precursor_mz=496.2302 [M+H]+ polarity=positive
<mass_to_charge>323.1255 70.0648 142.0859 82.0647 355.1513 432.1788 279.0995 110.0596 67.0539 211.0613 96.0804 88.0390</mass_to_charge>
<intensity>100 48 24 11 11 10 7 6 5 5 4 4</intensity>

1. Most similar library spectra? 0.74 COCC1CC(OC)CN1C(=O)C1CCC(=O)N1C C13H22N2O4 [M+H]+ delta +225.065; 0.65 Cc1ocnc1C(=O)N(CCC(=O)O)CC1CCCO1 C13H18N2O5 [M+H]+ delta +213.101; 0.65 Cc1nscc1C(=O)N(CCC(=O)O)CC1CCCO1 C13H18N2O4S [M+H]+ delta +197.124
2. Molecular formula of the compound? C24H29N7O5
3. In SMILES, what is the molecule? COC(=O)Nc1ccc(-c2nc(N3CCOCC3)c3cnn(C4CCN(C(=O)OC)CC4)c3n2)cc1
4. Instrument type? Orbitrap ID-X
5. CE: NCE 60%
